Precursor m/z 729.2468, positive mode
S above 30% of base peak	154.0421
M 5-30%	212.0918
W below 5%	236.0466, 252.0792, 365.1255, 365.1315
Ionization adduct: [2M+H]+
Formula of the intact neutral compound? C18H21ClN2O4
Can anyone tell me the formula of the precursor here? C36H43Cl2N4O8+
Functional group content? carboxylic acid; amide; lactam; benzene ring; piperidine; aryl chloride
Structural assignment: CN1C(=O)CC(C(=O)N2CCCC(C(=O)O)C2)C1c1cccc(Cl)c1
MS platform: Bruker timsTOF Pro 2
Collision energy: 60 eV
CCS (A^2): 262.7
